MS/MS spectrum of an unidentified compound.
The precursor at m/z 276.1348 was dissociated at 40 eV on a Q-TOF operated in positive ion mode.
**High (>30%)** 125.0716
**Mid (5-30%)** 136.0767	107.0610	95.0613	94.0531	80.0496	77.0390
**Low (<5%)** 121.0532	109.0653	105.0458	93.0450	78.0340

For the [M+H]+ case the neutral comes to 276.1348 - 1.0073 = 275.1275 Da.
We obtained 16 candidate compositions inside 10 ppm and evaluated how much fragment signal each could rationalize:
C14H17N3O3 +1.9 ppm, 100%
C11H18FN3O4 -2.2 ppm, 98%
C9H18ClN7O +5.0 ppm, 98%
C8H18N7O2P +5.7 ppm, 100%
C12H14FN7 -7.1 ppm, 39%
Equal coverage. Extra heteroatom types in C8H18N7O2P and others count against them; C14H17N3O3 stands (+1.9 ppm, RDBE 8).
How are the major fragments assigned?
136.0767 C8H10NO+, loss of C6H8N2O2
125.0716 C6H9N2O+, loss of C8H9NO2
107.0610 C6H7N2+, loss of C8H11NO3
94.0531 C5H6N2+, loss of C9H12NO3
80.0496 C5H6N+, loss of C9H12N2O3
Matched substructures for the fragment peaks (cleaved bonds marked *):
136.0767 *CC(=O)Nc1ccc(*)cc1
125.0716 *Cn1cc(CCO)cn1
107.0610 *CCc1cnn(C*)c1
Formula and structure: C14H17N3O3; COc1ccc(NC(=O)Cn2cc(CCO)cn2)cc1
